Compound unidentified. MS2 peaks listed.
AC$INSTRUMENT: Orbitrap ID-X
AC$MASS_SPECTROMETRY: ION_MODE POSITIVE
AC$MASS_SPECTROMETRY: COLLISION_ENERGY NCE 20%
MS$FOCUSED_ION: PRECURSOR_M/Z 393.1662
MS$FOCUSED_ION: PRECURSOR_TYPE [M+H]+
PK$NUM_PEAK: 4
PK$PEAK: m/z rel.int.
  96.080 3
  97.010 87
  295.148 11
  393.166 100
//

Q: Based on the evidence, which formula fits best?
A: C20H28N2O2S2
Q: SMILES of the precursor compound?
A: c1cc(C(C)C)ccc1S(=O)(=O)NCC1CCN(Cc2cccs2)CC1
